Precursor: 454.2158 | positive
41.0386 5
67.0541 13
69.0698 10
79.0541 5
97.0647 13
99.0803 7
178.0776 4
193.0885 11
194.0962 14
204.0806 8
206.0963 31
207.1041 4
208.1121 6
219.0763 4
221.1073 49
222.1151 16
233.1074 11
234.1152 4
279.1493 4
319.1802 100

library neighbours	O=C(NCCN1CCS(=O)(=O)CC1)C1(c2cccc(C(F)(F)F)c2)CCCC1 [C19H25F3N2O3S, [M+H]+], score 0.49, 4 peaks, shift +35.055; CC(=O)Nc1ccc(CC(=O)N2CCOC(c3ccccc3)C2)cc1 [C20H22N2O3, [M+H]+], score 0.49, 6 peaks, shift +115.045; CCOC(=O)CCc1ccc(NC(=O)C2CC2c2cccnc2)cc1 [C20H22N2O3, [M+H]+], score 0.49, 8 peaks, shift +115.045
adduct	[M+H]+
candidate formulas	C25H31N3O3S (-0.2 ppm), C20H34F2NO6P (-1.5 ppm), C18H33F5NO4P (+3.9 ppm); 76 CHNOPSFCl formulas within 5 ppm
formula	C25H31N3O3S
groups	sulfone, tertiary amine, aniline nitrogen, benzene ring, indole
smiles	O=S1(=O)CCN(Cc2cc(NCC3CCOCC3)c3[nH]c(-c4ccccc4)cc3c2)CC1
instrument	Orbitrap ID-X, MSn scans merged into one pseudo-MS2
collision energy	NCE 20/30/40/60 merged
